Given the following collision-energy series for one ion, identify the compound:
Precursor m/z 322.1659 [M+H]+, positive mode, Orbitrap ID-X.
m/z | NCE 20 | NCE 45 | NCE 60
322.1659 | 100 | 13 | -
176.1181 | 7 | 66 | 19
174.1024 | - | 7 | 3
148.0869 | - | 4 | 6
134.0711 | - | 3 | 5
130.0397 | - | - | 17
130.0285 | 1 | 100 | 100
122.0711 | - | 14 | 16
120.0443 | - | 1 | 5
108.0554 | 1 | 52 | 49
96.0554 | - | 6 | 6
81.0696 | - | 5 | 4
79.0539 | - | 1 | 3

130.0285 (C8H4NO+) becomes the base peak at high energy, while 322.1659 (C18H20N5O+) holds that role at low energy.
- Note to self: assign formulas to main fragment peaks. 176.1181 C10H14N3+; 130.0285 C8H4NO+; 122.0711 C6H8N3+; 108.0554 C5H6N3+
- Which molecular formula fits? C18H19N5O
- SMILES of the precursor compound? N#Cc1ccc(C(=O)NCC2CCN(c3ncccn3)CC2)cc1
